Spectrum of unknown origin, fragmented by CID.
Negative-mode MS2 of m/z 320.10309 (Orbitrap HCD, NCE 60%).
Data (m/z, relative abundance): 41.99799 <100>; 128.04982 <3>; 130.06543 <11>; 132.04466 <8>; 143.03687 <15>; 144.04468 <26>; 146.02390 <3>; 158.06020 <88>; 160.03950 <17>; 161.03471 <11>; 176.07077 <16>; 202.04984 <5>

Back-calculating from [M-H]-, 320.10309 + 1.0073 yields a neutral mass of 321.1104 Da.
A 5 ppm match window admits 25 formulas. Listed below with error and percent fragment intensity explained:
C12H16N7O2P +0.2 ppm, 98%
C18H15N3O3 -3.0 ppm, 100%
C9H17FN7O3P -3.4 ppm, 100%
Parsimony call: C18H15N3O3 (-3.0 ppm, RDBE 13) beats C9H17FN7O3P, which covers the fragments equally but needs more heteroatom kinds.
Product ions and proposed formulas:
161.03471 C8H5N2O2-, loss of C10H9NO
158.06020 C10H8NO-, loss of C8H6N2O2
144.04468 C9H6NO-, loss of C9H8N2O2
143.03687 C9H5NO-, loss of C9H9N2O2
132.04466 C8H6NO-, loss of C10H8N2O2
130.06543 C9H8N-, loss of C9H6N2O3
41.99799 CNO-, loss of C17H14N2O2; cyanate
All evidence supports C18H15N3O3 with the connectivity Cn1c(=O)cc(C(=O)Nc2ccc(C(N)=O)cc2)c2ccccc21.
